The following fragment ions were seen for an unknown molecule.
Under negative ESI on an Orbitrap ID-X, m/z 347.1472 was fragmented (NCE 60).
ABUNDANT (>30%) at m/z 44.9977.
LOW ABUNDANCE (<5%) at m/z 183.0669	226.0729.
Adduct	[M+HCOO]-
Formula	C14H18N6O2
Smiles	CCn1nccc1CN(CCO)c1ncnc2onc(C)c12
